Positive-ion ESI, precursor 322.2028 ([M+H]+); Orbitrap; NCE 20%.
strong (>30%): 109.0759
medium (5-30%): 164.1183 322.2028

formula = C19H23N5
precursor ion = C19H24N5+
fragments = 164.1183 C9H14N3+, 109.0759 C6H9N2+
groups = tertiary amine, benzene ring, imidazole, pyrazole
smiles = Cc1nn(C)cc1CN1CC(n2c(C3CC3)nc3ccccc32)C1
